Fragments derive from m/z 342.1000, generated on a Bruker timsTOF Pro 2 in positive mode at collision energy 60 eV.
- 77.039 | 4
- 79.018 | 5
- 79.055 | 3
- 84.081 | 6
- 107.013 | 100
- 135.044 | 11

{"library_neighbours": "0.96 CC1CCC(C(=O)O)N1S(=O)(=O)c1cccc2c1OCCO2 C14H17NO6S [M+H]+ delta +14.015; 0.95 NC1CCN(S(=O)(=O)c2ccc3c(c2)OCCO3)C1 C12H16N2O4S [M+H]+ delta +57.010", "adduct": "[M+H]+", "candidate_formulas": "C15H19NO6S (-1.7 ppm), C16H20FNO2S2 (+2.3 ppm), C8H16F5N5O2S (-5.2 ppm), C13H18F3NO4S (+5.5 ppm), C13H22Cl2FN3S (+9.3 ppm); 76 CHNOPSFCl formulas within 10 ppm", "formula": "C15H19NO6S", "precursor_ion": "C15H20NO6S+", "fragments": "135.044 C8H7O2+; 107.013 C6H3O2+; 84.081 C5H10N+", "smiles": "O=C(O)CC1CCCCN1S(=O)(=O)c1cccc2c1OCCO2", "name": "2-[1-(2,3-dihydro-1,4-benzodioxine-5-sulfonyl)piperidin-2-yl]acetic acid"}
